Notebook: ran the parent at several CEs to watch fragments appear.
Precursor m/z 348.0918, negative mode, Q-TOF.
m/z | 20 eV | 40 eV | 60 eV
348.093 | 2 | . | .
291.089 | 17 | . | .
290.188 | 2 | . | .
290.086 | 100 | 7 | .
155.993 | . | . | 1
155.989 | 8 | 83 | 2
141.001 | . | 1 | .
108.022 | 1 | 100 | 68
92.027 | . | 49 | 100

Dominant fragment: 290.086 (C15H16NO3S-) at low energy, 92.027 (C6H4O-) at high energy.
ADDUCT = [M-H]-
FORMULA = C17H19NO5S
SMILES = Cc1cc(C)cc(N(C)S(=O)(=O)c2ccc(OCC(=O)O)cc2)c1
